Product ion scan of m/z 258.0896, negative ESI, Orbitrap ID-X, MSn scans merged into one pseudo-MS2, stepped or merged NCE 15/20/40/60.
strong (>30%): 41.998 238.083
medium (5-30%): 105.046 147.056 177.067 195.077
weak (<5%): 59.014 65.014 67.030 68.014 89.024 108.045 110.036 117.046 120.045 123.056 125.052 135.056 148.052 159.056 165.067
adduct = [M-H]-
formula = C10H14FN3O4
smiles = CC1(F)C(O)C(CO)OC1n1ccc(N)nc1=O
